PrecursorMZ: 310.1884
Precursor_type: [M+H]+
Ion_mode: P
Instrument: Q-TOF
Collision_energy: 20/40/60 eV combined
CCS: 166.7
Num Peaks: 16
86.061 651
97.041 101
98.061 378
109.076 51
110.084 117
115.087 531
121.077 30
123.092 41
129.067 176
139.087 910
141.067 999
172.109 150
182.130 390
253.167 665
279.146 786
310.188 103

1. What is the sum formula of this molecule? C14H23N5O3
2. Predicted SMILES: c1(C)[nH]nc(C)c1C1COCCN1C(=O)CCNC(=O)NC
